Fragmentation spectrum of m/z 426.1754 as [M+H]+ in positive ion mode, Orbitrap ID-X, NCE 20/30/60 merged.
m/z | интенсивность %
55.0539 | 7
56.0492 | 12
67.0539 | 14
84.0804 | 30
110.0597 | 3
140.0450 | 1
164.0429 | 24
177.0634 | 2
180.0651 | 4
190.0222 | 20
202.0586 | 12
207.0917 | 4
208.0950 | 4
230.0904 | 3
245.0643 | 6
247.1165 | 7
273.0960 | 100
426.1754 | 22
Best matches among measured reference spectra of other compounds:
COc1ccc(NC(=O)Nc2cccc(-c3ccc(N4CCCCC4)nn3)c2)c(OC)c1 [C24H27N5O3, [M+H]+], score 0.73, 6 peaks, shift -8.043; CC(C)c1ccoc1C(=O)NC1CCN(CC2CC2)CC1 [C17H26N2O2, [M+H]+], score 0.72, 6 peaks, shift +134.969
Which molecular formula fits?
C19H22F3N5O3
Interpreted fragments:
273.0960 C11H12F3N4O+; 247.1165 C10H14F3N4+; 202.0586 C8H7F3N3+; 164.0429 C5H5F3N3+; 84.0804 C5H10N+; 67.0539 C5H7+; 56.0492 C3H6N+; 55.0539 C4H7+
Fingerprint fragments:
84.0804 = tetrahydropyridinium (piperidine type)
Elucidated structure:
COc1ccc(NC(=O)N2CCC(Nc3cc(C(F)(F)F)ncn3)CC2)cc1OC
